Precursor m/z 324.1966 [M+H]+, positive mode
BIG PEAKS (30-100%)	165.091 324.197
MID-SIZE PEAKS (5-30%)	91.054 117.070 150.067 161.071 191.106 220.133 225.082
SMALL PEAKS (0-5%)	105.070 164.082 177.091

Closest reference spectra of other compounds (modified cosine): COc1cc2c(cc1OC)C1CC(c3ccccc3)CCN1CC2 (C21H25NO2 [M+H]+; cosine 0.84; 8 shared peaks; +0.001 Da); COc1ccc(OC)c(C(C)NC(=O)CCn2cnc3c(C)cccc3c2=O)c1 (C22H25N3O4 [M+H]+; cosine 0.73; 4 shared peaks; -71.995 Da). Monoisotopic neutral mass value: 323.1885. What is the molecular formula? C21H25NO2. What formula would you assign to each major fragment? 220.133 C13H18NO2+; 117.070 C9H9+; 105.070 C8H9+; 91.054 C7H7+. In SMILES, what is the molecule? Cc1ccccc1NC(=O)CCC(=O)c1ccc(C(C)(C)C)cc1. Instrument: Orbitrap ID-X. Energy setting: NCE 45.
